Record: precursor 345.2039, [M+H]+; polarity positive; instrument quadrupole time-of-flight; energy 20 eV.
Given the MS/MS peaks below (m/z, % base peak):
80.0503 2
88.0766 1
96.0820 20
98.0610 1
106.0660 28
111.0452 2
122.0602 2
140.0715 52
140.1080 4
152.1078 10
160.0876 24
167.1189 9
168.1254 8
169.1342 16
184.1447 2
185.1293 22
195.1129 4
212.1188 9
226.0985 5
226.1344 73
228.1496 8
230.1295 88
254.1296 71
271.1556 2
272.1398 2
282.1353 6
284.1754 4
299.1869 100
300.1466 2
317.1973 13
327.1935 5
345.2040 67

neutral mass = 344.1961
fragments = 185.1293 C9H17N2O2+; 169.1342 C9H17N2O+; 168.1254 C7H14N5+; 167.1189 C9H15N2O+; 152.1078 C9H14NO+; 140.0715 C7H10NO2+; 106.0660 C7H8N+; 96.0820 C6H10N+
formula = C17H24N6O2
smiles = Cc1ccc(-n2nnnc2N2CCCC(O)(CC(=O)N(C)C)C2)cc1
